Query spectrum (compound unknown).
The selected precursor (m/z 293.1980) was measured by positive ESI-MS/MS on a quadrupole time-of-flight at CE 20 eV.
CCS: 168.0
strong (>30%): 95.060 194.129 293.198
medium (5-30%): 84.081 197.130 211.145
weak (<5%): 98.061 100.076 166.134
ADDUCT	[M+H]+
NEUTRAL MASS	292.1899
PRECURSOR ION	C15H25N4O2+
FRAGMENTS	211.145 C11H19N2O2+; 197.130 C10H17N2O2+; 194.129 C10H16N3O+; 95.060 C5H7N2+; 84.081 C5H10N+
FORMULA	C15H24N4O2
RDBE	6
GROUPS	amide, methoxy, tertiary amine, pyrrolidine, pyrazole
SMILES	COC1CC(C(=O)N2CCCC2)N(Cc2cnn(C)c2)C1
NAME	4-{[(2S,4S)-4-methoxy-2-(pyrrolidine-1-carbonyl)pyrrolidin-1-yl]methyl}-1-methyl-1H-pyrazole
